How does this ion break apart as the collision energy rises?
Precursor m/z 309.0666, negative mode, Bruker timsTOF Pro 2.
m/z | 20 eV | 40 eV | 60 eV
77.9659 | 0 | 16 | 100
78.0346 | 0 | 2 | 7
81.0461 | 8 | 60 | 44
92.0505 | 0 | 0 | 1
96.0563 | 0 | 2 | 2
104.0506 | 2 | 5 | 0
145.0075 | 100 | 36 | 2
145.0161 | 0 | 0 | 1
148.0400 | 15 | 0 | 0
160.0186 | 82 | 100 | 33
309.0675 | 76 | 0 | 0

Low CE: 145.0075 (C4H5N2O2S-) most intense. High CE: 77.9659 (NO2S-) most intense.
adduct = [M-H]-
formula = C12H14N4O4S
smiles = Cn1nccc1S(=O)(=O)NC(Cc1ccncc1)C(=O)O
